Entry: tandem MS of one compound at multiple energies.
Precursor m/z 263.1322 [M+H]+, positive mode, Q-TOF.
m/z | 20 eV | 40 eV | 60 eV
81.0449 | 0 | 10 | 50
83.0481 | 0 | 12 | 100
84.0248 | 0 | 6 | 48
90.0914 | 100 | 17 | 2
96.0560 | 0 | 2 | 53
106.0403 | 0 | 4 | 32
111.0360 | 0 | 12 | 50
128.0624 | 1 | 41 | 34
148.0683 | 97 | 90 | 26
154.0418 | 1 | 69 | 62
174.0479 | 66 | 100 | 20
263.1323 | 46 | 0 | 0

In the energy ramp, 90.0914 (C4H12NO+) starts as the base peak and 83.0481 (C5H7O+) ends as it.
{"fragments": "174.0479 C6H6F2N3O+, 148.0683 C5H8F2N3+, 128.0624 C5H7FN3+, 106.0403 C5H4N3+, 96.0560 C4H6N3+, 90.0914 C4H12NO+, 83.0481 C5H7O+, 81.0449 C4H5N2+", "formula": "C10H16F2N4O2", "smiles": "CCC(CO)NC(=O)Nc1ccn(CC(F)F)n1"}
